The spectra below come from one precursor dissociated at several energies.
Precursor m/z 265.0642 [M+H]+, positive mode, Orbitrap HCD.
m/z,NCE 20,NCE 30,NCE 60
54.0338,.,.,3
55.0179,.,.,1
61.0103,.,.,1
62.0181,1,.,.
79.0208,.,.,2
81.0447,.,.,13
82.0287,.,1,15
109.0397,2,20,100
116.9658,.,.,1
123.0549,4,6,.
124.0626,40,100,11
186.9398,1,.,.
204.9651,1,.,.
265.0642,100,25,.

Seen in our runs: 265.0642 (C12H13N2O3S+) tops the low-energy scan, 109.0397 (C5H5N2O+) tops the high-energy scan.
{"formula": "C12H12N2O3S", "smiles": "COc1ccc(NS(=O)(=O)c2ccccc2)cn1", "name": "N-(6-methoxy-3-pyridinyl)benzenesulfonamide"}
